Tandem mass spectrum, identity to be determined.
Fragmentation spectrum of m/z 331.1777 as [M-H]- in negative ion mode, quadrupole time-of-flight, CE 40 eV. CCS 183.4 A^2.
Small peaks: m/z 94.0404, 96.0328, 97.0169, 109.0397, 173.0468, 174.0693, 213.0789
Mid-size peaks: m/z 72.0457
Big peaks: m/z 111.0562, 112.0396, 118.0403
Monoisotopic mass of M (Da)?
332.1848
Composition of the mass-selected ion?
C17H23N4O3-
Give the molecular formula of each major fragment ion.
118.0403 C6H4N3-, 112.0396 C5H6NO2-, 72.0457 C3H6NO-
Suggest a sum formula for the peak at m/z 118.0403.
C6H4N3-
Q: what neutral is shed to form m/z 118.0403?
C11H19NO3
Deduce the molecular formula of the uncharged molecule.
C17H24N4O3
Unsaturation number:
8
Which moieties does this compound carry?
amide, alcohol, pyridine
Assigned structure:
CN(Cc1nc(-c2cccnc2)no1)C(=O)CC(O)CC(C)(C)C
